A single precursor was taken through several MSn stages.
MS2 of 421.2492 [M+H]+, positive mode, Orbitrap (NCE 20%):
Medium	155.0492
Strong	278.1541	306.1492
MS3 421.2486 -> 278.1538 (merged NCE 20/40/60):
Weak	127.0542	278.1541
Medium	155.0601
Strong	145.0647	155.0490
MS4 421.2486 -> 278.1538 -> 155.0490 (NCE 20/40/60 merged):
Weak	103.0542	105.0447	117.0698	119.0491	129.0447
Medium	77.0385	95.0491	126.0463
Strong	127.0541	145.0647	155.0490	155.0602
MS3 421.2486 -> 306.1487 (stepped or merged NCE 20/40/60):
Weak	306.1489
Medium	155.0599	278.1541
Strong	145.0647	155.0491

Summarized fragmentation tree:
C26H33N2O3+ -(C7H13NO2)-> C19H20NO+ -(C8H13N)-> C11H7O+
C26H33N2O3+ -(C6H13NO)-> C20H20NO2+
Give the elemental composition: C26H32N2O3. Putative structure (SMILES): O=C(C1CC2CCCCC2N1C(=O)c1ccc2ccccc2c1)N1CCCC(O)CC1.
